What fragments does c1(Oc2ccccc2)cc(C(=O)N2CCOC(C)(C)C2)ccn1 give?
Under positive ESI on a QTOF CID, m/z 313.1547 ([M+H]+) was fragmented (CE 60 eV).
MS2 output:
mz,intensity,formula
76.019,12,C5H2N+
77.039,50,C6H5+
78.035,28,C5H4N+
96.045,13,C5H6NO+
104.050,32,
115.055,48,
142.066,28,C10H8N+
143.073,54,C10H9N+
144.081,30,C10H10N+
154.065,12,C11H8N+
170.061,24,C11H8NO+
171.068,100,C11H9NO+
172.076,62,C11H10NO+
185.084,18,C12H11NO+
198.092,18,
227.082,11,C13H11N2O2+
